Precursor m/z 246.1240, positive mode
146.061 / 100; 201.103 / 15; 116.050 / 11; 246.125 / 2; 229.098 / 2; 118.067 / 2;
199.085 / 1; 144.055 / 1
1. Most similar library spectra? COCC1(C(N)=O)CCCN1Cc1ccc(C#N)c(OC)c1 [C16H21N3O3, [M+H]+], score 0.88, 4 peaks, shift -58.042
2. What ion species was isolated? [M+H]+
3. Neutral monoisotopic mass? 245.1164
4. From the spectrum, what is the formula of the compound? C13H15N3O2
5. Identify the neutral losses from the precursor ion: CH3NO (formamide (or NH3 + CO)) to 201.103
6. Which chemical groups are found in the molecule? amide; methoxy; secondary amine; nitrile; benzene ring
7. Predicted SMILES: COc1cc(C#N)ccc1CNC1(C(N)=O)CC1
8. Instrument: Bruker timsTOF Pro 2
9. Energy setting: 20 eV
10. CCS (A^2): 161.1
